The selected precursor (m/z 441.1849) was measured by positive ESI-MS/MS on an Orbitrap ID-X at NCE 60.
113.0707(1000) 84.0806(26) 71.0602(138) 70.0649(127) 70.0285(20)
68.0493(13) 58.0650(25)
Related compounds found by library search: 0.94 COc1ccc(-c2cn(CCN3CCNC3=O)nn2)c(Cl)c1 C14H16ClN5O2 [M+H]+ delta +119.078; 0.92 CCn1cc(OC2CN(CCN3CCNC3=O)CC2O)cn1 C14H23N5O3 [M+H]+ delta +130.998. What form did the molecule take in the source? [M+H]+. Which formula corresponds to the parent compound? C24H26ClFN4O. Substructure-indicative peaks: 84.0806 = tetrahydropyridinium (piperidine type). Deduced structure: O=C1NCCN1CCN1CCC(c2cn(-c3ccc(F)cc3)c3ccc(Cl)cc23)CC1. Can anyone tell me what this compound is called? Sertindole.
